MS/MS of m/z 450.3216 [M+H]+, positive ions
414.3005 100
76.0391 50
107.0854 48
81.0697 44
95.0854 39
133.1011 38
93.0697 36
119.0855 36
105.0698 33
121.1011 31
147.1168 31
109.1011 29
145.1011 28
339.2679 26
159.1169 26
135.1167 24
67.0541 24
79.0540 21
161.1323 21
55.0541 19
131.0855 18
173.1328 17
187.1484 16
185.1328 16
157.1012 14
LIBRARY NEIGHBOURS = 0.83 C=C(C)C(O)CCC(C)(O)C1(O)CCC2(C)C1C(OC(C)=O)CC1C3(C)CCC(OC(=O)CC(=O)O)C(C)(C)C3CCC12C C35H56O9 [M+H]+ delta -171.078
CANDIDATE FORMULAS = C26H43NO5 (+0.4 ppm), C21H44ClN5O3 (+2.3 ppm), C19H41ClFN9 (-3.2 ppm); 14 CHNOPSFCl formulas within 5 ppm
FORMULA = C26H43NO5
FRAGMENTS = 414.3005 C26H40NO3+, 107.0854 C8H11+, 95.0854 C7H11+, 81.0697 C6H9+, 76.0391 C2H6NO2+
NP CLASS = Terpenoids; Steroids
NAME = Glycodeoxycholic acid
SMILES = CC(CCC(=O)NCC(=O)O)C1CCC2C3CCC4CC(O)CCC4(C)C3CC(O)C12C
INSTRUMENT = Orbitrap ID-X, MSn scans merged into one pseudo-MS2
COLLISION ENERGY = stepped or merged NCE 15/20/40/60
